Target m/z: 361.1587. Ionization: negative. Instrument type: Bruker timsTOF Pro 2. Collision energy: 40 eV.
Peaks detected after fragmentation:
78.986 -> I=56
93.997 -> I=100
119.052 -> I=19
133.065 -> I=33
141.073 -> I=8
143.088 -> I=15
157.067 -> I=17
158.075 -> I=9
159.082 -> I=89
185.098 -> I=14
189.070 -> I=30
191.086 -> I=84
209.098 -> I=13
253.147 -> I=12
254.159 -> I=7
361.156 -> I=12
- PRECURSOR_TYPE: [M-H]-
- Which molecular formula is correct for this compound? C19H26N2O3S
- Candidate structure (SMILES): Cc1ccc(-c2ccc(CN3CCCCC3CNS(C)(=O)=O)o2)cc1
